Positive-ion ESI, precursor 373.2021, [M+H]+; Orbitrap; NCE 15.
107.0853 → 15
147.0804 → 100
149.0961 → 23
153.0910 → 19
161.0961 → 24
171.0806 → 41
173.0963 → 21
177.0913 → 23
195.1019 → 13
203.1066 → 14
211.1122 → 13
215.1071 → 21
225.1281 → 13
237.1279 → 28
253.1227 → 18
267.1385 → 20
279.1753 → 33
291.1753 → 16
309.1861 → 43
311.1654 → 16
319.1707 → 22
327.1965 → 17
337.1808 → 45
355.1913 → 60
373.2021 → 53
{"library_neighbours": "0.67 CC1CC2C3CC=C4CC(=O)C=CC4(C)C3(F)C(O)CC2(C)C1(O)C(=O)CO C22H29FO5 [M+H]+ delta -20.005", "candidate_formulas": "C16H34Cl2N2O3 (+0.5 ppm), C15H28N6O3S (+1.2 ppm), C22H28O5 (+3.1 ppm); 31 CHNOPSFCl formulas within 5 ppm", "formula": "C22H28O5", "fragments": "355.1913 C22H27O4+, 337.1808 C22H25O3+, 309.1861 C21H25O2+, 171.0806 C12H11O+, 147.0804 C10H11O+"}
